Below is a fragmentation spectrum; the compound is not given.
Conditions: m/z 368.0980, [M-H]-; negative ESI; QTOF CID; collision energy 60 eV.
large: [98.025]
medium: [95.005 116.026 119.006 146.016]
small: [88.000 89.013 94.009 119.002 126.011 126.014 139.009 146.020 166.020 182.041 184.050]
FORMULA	C15H14F3N5O3
SMILES	O=C(CCN1C(=O)CCC1=O)NCc1nnc2ccc(C(F)(F)F)cn12
